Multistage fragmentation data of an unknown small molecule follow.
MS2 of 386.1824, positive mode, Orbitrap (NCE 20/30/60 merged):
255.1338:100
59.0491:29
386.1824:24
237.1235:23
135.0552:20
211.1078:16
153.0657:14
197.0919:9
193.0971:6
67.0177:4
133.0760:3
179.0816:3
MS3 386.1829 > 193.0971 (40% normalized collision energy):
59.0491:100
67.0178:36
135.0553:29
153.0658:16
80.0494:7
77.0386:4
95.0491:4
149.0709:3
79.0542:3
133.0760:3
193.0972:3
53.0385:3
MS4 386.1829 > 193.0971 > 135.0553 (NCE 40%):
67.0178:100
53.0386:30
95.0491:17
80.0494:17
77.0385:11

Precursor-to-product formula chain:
C19H24N5O4+ -(C9H11N3O2)-> C10H13N2O2+ -(C3H6O)-> C7H7N2O+
Question: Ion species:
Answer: [M+H]+
Question: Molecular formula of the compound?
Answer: C19H23N5O4
Question: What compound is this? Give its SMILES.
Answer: COCCn1nc(C(=O)N2CC(=O)Nc3cnccc32)c2c1C(C)OC(C)C2
